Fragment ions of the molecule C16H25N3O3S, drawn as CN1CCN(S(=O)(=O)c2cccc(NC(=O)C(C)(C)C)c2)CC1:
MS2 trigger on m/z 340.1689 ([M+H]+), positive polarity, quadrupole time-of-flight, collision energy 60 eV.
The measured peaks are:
MZ,Abundance,Annotation
70.0656,0.82,C4H8N+
83.0604,0.11,C4H7N2+
84.0686,0.43,C4H8N2+
91.0543,0.08,
99.0918,1.00,C5H11N2+
100.0991,0.52,C5H12N2+
121.0672,0.08,
CCS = 177.3
